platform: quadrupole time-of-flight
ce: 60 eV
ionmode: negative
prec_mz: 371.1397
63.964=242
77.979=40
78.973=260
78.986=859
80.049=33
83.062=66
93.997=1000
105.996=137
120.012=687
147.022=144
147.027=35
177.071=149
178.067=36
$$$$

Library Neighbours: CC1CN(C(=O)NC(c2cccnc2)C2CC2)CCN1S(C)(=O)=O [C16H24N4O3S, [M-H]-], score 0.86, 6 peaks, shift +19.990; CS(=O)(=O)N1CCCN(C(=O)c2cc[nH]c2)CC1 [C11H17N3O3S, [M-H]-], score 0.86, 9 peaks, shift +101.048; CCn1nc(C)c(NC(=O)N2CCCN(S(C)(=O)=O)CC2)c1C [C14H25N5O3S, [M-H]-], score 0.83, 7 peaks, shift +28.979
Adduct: [M+HCOO]-
Formula: C14H22N4O3S
Fragments: 120.012 C3H6NO2S-, 93.997 CH4NO2S-, 78.986 CH3O2S-
Name: 4-methanesulfonyl-N-[1-(pyridin-3-yl)ethyl]-1,4-diazepane-1-carboxamide
Smiles: CC(NC(=O)N1CCCN(S(C)(=O)=O)CC1)c1cccnc1
